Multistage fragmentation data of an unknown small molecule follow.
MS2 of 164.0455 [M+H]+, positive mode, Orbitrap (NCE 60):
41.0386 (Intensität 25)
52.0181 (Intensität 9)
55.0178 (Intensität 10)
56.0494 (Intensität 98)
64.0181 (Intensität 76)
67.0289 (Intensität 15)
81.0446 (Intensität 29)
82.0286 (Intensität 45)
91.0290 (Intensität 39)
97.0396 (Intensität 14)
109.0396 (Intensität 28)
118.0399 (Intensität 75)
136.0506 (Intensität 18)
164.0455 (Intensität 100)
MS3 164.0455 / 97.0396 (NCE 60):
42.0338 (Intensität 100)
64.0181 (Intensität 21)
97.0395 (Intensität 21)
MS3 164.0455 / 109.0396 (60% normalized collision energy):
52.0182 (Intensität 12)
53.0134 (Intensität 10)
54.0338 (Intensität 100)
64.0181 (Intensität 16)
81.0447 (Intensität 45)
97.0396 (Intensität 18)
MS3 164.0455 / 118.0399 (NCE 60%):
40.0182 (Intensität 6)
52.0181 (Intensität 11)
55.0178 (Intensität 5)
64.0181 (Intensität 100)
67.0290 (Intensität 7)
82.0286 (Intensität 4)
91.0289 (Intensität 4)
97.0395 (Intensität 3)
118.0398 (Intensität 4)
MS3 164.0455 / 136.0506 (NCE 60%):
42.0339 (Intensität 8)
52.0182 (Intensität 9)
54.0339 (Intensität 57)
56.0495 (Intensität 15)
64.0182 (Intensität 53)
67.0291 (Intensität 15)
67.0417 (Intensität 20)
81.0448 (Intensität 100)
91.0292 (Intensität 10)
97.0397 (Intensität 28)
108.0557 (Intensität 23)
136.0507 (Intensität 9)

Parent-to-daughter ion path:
C7H6N3O2+, minus C2HNO gives C5H5N2O+
C7H6N3O2+, minus CH2O2 gives C6H4N3+
C7H6N3O2+, minus CO gives C6H6N3O+
FORMULA	C7H5N3O2
SMILES	O=C(O)c1cn2cccnc2n1
